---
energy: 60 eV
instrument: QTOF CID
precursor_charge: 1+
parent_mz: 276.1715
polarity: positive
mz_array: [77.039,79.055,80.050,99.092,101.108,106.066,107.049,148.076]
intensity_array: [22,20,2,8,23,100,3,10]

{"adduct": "[M+H]+", "precursor_ion": "C15H22N3O2+", "formula": "C15H21N3O2", "rdbe": "7", "groups": "amide, tertiary amine, benzene ring, piperazine", "smiles": "CC(=O)Nc1cccc(CC(=O)N2CCN(C)CC2)c1"}
